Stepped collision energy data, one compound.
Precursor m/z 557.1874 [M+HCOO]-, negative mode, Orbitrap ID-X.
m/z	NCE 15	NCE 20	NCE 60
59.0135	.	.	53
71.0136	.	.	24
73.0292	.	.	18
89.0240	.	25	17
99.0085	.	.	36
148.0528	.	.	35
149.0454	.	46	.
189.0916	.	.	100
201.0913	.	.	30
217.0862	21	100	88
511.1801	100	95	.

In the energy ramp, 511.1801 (C24H31O12-) starts as the base peak and 189.0916 (C12H13O2-) ends as it.
- What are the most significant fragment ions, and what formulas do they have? 511.1801 C24H31O12-, 217.0862 C13H13O3-, 201.0913 C13H13O2-, 189.0916 C12H13O2-, 149.0454 C5H9O5-, 148.0528 C9H8O2-, 99.0085 C4H3O3-, 89.0240 C3H5O3-
- Which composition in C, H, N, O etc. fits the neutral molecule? C24H32O12
- What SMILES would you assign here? C1(COC2OCC(O)(CO)C2O)OC(OCC(=C)C2Cc3cc(C(C)=O)ccc3O2)C(O)C(O)C1O
